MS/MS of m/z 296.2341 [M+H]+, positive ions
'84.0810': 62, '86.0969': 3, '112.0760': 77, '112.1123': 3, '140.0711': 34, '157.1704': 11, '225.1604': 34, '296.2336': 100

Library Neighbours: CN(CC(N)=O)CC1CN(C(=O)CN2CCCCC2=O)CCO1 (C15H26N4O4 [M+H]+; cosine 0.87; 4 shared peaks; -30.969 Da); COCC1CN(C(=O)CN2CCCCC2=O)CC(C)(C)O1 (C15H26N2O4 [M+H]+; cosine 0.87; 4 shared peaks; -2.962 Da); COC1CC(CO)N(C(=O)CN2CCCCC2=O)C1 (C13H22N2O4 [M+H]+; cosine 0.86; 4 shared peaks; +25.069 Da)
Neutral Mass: 295.2260
Formula: C16H29N3O2
Precursor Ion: C16H30N3O2+
Fragments: 225.1604 C12H21N2O2+; 157.1704 C9H21N2+; 140.0711 C7H10NO2+; 112.1123 C7H14N+; 112.0760 C6H10NO+; 84.0810 C5H10N+
Smiles: CCN(CCCN1CCCC1)C(=O)CN1CCCCC1=O
Instrument: Bruker timsTOF Pro 2
Collision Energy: 20/40/60 eV combined
Ccs: 165.6
